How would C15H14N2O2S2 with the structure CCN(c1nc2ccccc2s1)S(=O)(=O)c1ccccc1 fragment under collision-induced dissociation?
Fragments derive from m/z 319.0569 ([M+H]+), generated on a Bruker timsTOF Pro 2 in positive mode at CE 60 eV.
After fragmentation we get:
77.039 (3) [C6H5+] 96.003 (21) [C5H4S+] 106.053 (3) 118.053 (4) 123.014 (36) [C6H5NS+] 136.022 (3) [C7H6NS+] 150.025 (100) [C7H6N2S+] 152.021 (5)
